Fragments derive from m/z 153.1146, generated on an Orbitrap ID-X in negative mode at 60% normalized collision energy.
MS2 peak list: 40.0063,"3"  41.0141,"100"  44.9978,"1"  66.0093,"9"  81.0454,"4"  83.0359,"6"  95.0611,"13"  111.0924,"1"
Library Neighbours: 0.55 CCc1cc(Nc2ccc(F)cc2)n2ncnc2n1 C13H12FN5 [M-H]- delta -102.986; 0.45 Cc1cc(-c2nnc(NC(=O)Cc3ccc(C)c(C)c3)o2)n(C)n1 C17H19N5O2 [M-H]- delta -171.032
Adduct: [M-H]-
Formula: C7H14N4
Fragments: 95.0611 C5H7N2-; 83.0359 C2H3N4-; 81.0454 C4H5N2-; 66.0093 C2N3-; 41.0141 CHN2-
Class: Organic nitrogen compounds > Organonitrogen compounds > Guanidines
Smiles: CCC(C)(C)N=C(N)NC#N
Name: Guancydine
